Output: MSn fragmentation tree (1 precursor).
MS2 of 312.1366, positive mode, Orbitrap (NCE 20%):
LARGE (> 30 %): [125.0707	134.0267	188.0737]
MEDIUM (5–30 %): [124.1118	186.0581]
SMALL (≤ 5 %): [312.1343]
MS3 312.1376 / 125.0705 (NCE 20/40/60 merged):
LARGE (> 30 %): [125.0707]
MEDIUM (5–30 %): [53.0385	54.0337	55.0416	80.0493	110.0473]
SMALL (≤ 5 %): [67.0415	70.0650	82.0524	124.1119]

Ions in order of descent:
C14H22N3O3S+, minus C8H13NO2S gives C6H9N2O+
1. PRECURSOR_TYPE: [M+H]+
2. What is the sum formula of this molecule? C14H21N3O3S
3. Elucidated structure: CCc1cnc(OC2CCN(S(=O)(=O)C3CC3)CC2)nc1
